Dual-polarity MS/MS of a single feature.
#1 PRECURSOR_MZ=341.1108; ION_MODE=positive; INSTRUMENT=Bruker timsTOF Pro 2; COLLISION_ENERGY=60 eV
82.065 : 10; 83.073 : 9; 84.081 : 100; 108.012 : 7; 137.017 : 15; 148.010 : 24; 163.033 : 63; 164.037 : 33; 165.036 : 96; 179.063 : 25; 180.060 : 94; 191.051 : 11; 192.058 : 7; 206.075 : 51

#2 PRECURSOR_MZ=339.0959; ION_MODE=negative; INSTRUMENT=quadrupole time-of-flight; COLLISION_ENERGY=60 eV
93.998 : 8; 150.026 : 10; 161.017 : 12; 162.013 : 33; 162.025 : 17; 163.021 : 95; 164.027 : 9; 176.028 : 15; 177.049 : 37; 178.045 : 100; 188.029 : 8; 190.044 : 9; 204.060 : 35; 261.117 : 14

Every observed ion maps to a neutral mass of 340.1035 from 341.1108 as [M+H]+, 340.1032 from 339.0959 as [M-H]-.
What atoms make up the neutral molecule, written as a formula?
C14H20N4O2S2
Product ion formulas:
from the [M-H]- precursor, 204.060 C10H10N3S-, 178.045 C8H8N3S-, 177.049 C9H9N2S-, 162.025 C8H6N2S-, 162.013 C7H4N3S-
Predicted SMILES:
CCc1cc2c(NC3CCN(S(C)(=O)=O)CC3)ncnc2s1
